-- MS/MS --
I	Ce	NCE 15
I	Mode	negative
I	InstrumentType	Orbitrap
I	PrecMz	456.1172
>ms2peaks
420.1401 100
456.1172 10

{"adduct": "[M+Cl]-", "candidate_formulas": "C11H26F2N7O4PS (+1.3 ppm), C20H24FN3O4S (+1.5 ppm), C18H26F2NO6P (+2.9 ppm); 83 CHNOPSFCl formulas within 5 ppm", "formula": "C20H24FN3O4S", "fragments": "420.1401 C20H23FN3O4S-", "smiles": "CCN(CC)S(=O)(=O)c1cc(C(=O)NC(C)C(=O)Nc2ccccc2)ccc1F"}
